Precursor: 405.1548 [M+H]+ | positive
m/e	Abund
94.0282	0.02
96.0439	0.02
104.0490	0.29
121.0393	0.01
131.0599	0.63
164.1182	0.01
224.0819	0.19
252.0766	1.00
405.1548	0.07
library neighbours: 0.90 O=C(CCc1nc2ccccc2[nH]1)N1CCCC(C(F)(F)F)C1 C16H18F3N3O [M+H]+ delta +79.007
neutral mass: 404.1485
candidate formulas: C10H20F4N10OS (-0.8 ppm), C13H30FN4O3PS2 (-1.4 ppm), C22H20N4O4 (-2.3 ppm), C12H29N4O7PS (-4.8 ppm); 79 CHNOPSFCl formulas within 5 ppm
formula: C22H20N4O4
groups: amide; methoxy; benzene ring
smiles: c1ccccc1-c1nnc(-c2cccn2CC(=O)Nc2cc(OC)ccc2OC)o1
instrument: Orbitrap ID-X
collision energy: NCE 15/20/60 merged
